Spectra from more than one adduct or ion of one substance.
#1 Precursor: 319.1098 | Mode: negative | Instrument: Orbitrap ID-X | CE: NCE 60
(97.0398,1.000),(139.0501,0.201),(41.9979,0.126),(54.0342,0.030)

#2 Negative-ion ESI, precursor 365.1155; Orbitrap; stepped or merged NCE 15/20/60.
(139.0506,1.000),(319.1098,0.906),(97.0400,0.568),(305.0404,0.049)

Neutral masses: 320.1171 from 319.1098 as [M-H]-; 320.1173 from 365.1155 as [M+HCOO]-.
Molecular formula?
C16H17FN2O4
Annotate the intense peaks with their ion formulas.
from the [M-H]- precursor, 41.9979 CNO-
Compound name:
methyl 4-(3-fluorophenyl)-3,6-dihydroxy-6-methyl-4,5,6,7-tetrahydro-1H-indazole-5-carboxylate
Best-matching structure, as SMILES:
COC(=O)C1C(c2cccc(F)c2)c2c([nH][nH]c2=O)CC1(C)O
